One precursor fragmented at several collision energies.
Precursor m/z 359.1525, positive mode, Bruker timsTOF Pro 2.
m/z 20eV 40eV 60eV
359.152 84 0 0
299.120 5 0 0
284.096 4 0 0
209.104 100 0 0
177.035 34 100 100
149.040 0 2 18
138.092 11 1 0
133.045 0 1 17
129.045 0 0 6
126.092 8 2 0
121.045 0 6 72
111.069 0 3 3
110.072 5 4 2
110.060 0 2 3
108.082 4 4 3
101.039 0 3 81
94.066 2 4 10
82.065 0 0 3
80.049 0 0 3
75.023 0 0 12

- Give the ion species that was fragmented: [M+H]+
- Which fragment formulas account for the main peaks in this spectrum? 177.035 C10H6FO2+; 149.040 C9H6FO+; 133.045 C9H6F+; 121.045 C8H6F+; 101.039 C8H5+
- What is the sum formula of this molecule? C18H19FN4O3
- Common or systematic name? 4-[(3S,4S)-1-(5-fluoro-3-methyl-1-benzofuran-2-carbonyl)-4-methoxypyrrolidin-3-yl]-1-methyl-1H-1,2,3-triazole
- Which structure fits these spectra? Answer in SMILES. c1(F)ccc2oc(C(=O)N3CC(OC)C(c4cn(C)nn4)C3)c(C)c2c1
